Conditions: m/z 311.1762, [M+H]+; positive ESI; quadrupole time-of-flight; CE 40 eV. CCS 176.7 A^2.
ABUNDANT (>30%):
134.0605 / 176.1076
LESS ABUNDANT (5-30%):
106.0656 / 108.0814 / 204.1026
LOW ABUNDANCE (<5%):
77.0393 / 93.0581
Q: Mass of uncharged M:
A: 310.1681
Q: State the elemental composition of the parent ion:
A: C19H23N2O2+
Q: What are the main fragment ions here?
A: 204.1026 C12H14NO2+, 176.1076 C11H14NO+, 134.0605 C8H8NO+, 108.0814 C7H10N+, 106.0656 C7H8N+
Q: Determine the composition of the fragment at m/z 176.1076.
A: C11H14NO+
Q: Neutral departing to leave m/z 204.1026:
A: C7H9N
Q: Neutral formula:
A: C19H22N2O2
Q: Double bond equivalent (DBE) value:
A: 10
Q: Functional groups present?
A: amide, benzene ring
Q: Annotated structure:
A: c1ccccc1N(C)C(=O)CCCC(=O)N(C)c1ccccc1
Q: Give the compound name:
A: N,N'-dimethyl-N,N'-diphenylpentanediamide
